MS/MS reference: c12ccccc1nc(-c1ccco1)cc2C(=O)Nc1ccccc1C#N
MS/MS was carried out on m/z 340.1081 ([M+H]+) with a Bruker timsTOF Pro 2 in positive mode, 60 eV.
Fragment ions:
strong (>30%): 167.074 [C12H9N+] 166.066 [C12H8N+] 195.069 [C13H9NO+]
medium (5-30%): 140.055 139.055 194.061 [C13H8NO+]
weak (<5%): 117.046 [C7H5N2+]
Ion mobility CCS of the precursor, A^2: 179.4
